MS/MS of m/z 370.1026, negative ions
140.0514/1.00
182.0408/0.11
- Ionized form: [M+HCOO]-
- Which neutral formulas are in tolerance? C15H14F3N3O2 (+1.8 ppm), C13H19F3NO3P (-3.3 ppm), C8H11F4N9O (+6.5 ppm); 59 CHNOPSFCl formulas within 10 ppm
- What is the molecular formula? C15H14F3N3O2
- Assign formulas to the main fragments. 140.0514 C7H7FNO-
- Lost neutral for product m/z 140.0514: C9H8F2N2O3
- Which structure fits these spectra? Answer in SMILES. C(=O)(NCc1ccncc1)NCc1c(F)cccc1OC(F)F
- Instrument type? Bruker timsTOF Pro 2
- Collision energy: 40 eV
- Collision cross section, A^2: 179.3
